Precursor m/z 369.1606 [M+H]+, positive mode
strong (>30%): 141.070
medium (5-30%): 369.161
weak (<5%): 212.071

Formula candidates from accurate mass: C17H25F4O2P (+1.3 ppm), C24H20N2O2 (+2.3 ppm), C16H27ClF2N2OS (+8.8 ppm), C17H27ClF2O4 (-8.9 ppm); 81 CHNOPSFCl formulas within 10 ppm. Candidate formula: C24H20N2O2. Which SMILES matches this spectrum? O=C(NCc1ccc2ccccc2c1)c1cccc(OCc2cccnc2)c1. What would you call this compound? N-[(naphthalen-2-yl)methyl]-3-[(pyridin-3-yl)methoxy]benzamide. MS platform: Bruker timsTOF Pro 2. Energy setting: 20 eV. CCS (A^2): 180.4.
